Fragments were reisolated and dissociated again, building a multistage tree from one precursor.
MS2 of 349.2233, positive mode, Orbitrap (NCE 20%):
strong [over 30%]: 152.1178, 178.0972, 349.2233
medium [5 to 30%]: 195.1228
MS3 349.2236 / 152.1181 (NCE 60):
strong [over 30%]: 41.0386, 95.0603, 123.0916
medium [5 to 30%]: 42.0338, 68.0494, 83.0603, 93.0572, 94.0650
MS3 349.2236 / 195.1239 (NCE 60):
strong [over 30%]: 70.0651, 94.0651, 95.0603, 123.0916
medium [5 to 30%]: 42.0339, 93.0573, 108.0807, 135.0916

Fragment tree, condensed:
C18H29N4O3+, minus C10H15NO3 gives C8H14N3+
C18H29N4O3+, minus C9H14O2 gives C9H15N4O+
- Adduct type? [M+H]+
- Proposed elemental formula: C18H28N4O3
- Structure, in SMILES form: CCOC(=O)C1CCC(NC(=O)N2CCC(c3cnn(C)c3)C2)CC1
